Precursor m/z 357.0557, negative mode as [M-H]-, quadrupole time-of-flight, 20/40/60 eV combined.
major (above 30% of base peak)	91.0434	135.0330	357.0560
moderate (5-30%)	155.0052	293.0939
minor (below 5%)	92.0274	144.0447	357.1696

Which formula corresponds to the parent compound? C17H14N2O5S
Connectivity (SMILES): NS(=O)(=O)c1ccc(C(=O)OCc2ncc(-c3ccccc3)o2)cc1
Best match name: (5-phenyl-1,3-oxazol-2-yl)methyl 4-sulfamoylbenzoate
